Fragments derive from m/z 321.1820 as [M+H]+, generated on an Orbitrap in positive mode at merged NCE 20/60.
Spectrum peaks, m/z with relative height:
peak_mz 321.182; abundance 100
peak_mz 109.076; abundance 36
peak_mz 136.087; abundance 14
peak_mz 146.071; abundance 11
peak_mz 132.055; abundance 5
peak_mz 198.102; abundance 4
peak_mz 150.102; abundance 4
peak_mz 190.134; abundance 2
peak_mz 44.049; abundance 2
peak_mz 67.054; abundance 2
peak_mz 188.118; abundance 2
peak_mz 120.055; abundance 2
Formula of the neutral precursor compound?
C18H20N6
Structure, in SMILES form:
Cc1ncnc(N2CC3CN(c4cccc(C#N)n4)CC3C2)c1C
